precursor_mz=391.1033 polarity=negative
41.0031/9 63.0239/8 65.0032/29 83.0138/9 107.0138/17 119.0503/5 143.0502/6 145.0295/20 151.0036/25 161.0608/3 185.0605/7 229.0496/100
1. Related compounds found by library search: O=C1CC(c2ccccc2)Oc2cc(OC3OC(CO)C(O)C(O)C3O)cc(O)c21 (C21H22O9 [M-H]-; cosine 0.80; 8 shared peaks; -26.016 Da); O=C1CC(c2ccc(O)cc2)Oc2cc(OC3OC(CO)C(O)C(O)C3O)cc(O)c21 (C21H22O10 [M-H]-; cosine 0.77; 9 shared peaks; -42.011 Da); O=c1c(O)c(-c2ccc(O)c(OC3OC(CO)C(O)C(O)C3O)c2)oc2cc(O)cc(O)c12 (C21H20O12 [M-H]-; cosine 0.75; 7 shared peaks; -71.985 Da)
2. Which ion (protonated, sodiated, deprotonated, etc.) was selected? [M-H]-
3. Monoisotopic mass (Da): 392.1107
4. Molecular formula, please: C19H20O9
5. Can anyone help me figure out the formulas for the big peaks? 229.0496 C13H9O4-; 185.0605 C12H9O2-; 151.0036 C7H3O4-; 107.0138 C6H3O2-; 83.0138 C4H3O2-; 65.0032 C4HO-; 63.0239 C5H3-; 41.0031 C2HO-
6. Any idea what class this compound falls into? Organic oxygen compounds > Organooxygen compounds > Carbohydrates and carbohydrate conjugates
7. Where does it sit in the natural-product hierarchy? Polyketides / Phloroglucinols
8. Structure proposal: O=C(c1ccccc1)c1c(O)cc(O)cc1OC1OC(CO)C(O)C(O)C1O
9. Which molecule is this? garcimangosone D
10. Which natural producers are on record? Asemeia floribunda, Hypericum thasium, Hypericum sampsonii
11. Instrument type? Orbitrap ID-X, MSn scans merged into one pseudo-MS2
12. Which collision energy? stepped or merged NCE 20/30/40/60
